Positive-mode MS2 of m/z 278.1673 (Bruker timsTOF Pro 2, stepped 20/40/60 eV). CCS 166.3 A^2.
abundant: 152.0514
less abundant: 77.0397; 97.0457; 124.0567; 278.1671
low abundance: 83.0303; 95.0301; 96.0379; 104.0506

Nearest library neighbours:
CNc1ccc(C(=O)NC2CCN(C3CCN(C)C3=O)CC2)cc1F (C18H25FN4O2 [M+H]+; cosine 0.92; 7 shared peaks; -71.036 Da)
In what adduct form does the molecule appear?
[M+H]+
Formulas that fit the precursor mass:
C13H25FNO2P (-2.4 ppm), C15H20FN3O (+3.5 ppm), C10H20F5N3 (+8.2 ppm), C8H17F2N9 (+9.1 ppm); 10 CHNOPSFCl formulas within 10 ppm
What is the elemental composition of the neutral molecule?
C15H20FN3O
Which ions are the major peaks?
152.0514 C8H7FNO+; 124.0567 C7H7FN+; 97.0457 C6H6F+
What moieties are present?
amide, secondary amine, aniline nitrogen, benzene ring, piperidine, pyrrolidine, aryl fluoride
Which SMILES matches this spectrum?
CNc1ccc(C(=O)N2CCCC3CNCC32)cc1F
